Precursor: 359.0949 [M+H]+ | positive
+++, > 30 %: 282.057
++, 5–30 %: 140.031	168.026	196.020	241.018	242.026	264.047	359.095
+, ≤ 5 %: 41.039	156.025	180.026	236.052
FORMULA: C17H12F2N4O3
FRAGMENTS: 264.047 C13H8F2NO3+, 242.026 C13H5FNO3+, 196.020 C9H4F2NO2+, 180.026 C9H4F2NO+, 168.026 C8H4F2NO+, 41.039 C3H5+
SMILES: CC1COc2c(F)c(F)cc3c(=O)c(C(=O)Nc4ncccn4)cn1c23
INSTRUMENT: Orbitrap ID-X, MSn scans merged into one pseudo-MS2
COLLISION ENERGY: stepped or merged NCE 20/30/40/60
